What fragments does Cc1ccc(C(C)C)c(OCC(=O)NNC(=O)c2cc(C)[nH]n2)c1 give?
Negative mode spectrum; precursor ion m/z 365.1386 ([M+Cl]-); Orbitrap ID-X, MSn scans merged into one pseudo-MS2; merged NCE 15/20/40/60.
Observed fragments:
strong (>30%): 81.0457 123.0563 149.0970 329.1618
medium (5-30%): 40.0191 138.0546 139.0624 179.0574
